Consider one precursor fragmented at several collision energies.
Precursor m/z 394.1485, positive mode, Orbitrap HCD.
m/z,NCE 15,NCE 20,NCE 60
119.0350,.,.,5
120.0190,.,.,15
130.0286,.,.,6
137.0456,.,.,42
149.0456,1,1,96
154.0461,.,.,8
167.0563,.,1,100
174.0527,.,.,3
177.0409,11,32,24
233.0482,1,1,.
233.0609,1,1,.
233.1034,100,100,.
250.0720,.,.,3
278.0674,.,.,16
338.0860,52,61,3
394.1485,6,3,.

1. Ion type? [M+H]+
2. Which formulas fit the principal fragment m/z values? 338.0860 C14H11F3N5O2+, 233.1034 C11H13N4O2+, 177.0409 C7H5N4O2+, 149.0456 C6H5N4O+, 137.0456 C5H5N4O+, 120.0190 C5H2N3O+
3. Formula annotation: C18H18F3N5O2
4. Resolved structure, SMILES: CC(C)(C)n1ncc2c(=O)n(CC(=O)Nc3ccccc3C(F)(F)F)cnc21
